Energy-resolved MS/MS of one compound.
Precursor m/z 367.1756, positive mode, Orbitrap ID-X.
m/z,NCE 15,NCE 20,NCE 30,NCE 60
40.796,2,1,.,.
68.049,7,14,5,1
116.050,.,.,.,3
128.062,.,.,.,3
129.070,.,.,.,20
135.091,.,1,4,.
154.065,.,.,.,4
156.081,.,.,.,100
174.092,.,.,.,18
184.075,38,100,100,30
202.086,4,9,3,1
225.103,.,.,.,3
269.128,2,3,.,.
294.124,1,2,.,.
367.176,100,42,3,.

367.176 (C20H23N4O3+) dominates at low energy and 156.081 (C11H10N+) at high energy.
Which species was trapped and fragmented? [M+H]+. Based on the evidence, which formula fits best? C20H22N4O3. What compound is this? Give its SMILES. n1nc(CC)oc1C1CC(O)CN1C(=O)c1cc2ccc(C)cc2nc1C. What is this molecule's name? (3R,5R)-1-(2,7-dimethylquinoline-3-carbonyl)-5-(5-ethyl-1,3,4-oxadiazol-2-yl)pyrrolidin-3-ol.
